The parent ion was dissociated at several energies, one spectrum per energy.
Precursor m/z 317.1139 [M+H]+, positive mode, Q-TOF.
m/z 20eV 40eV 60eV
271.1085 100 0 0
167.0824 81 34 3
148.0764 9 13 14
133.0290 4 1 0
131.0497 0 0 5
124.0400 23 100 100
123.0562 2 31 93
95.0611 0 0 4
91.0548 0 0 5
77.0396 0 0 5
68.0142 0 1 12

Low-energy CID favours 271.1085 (C15H15N2O3+), whereas high-energy CID favours 124.0400 (C6H6NO2+).
Which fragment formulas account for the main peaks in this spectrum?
271.1085 C15H15N2O3+; 167.0824 C8H11N2O2+; 148.0764 C9H10NO+; 124.0400 C6H6NO2+; 123.0562 C6H7N2O+; 68.0142 C3H2NO+
State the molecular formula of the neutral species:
C16H16N2O5
Translate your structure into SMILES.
CCc1ocnc1C(=O)N1CCOc2ccccc2C1C(=O)O
